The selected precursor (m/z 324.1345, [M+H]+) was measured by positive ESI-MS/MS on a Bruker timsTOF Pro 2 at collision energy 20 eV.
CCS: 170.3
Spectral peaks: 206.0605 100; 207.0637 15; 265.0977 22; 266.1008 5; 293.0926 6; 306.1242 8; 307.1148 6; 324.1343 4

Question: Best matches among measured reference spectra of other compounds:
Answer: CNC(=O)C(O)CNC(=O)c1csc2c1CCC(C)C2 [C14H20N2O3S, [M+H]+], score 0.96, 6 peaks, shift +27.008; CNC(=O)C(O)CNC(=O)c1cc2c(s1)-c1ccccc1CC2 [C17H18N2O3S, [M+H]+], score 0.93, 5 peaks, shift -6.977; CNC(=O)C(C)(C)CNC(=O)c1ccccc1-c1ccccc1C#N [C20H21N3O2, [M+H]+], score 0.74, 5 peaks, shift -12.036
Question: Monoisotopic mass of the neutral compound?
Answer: 323.1270
Question: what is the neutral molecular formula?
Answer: C18H17N3O3
Question: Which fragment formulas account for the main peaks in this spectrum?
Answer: 306.1242 C18H16N3O2+, 265.0977 C16H13N2O2+, 206.0605 C14H8NO+
Question: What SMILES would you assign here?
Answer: CNC(=O)C(O)CNC(=O)c1ccccc1-c1ccccc1C#N
